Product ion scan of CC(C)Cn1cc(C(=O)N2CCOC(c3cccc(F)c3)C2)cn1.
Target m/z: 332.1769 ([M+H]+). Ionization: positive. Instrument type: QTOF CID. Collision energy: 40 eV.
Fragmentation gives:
95.024:100 <C4H3N2O+>
151.087:44 <C8H11N2O+>
189.082:7
Ion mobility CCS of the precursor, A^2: 182.8
